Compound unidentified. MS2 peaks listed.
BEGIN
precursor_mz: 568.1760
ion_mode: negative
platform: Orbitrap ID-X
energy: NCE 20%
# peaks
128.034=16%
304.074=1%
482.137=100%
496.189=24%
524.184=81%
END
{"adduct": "[M-H]-", "neutral_losses": "CO2 (carbon dioxide) to 524.184", "formula": "C28H31N3O8S", "smiles": "COc1ccccc1C(Cn1c(=O)n(C(C)(C)C(=O)O)c(=O)c2c(C)c(-c3ncco3)sc21)OC1CCOCC1", "name": "Firsocostat"}
